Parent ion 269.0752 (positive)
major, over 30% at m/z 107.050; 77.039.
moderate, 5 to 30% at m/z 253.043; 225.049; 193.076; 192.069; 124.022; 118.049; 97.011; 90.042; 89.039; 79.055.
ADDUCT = [M+H-CH3OH]+
CANDIDATE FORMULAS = C11H19F2O5P (+1.1 ppm), C16H16N2O2S (+3.0 ppm), C14H18FO4P (+4.9 ppm), C18H14F2O2 (-6.8 ppm); 47 CHNOPSFCl formulas within 10 ppm
FORMULA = C16H16N2O2S
DIAGNOSTIC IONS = 77.039 = phenyl
GROUPS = amide; methoxy; nitrile; benzene ring; thiophene
SMILES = CCc1cc(C#N)c(NC(=O)C(OC)c2ccccc2)s1
INSTRUMENT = Bruker timsTOF Pro 2
COLLISION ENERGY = 60 eV
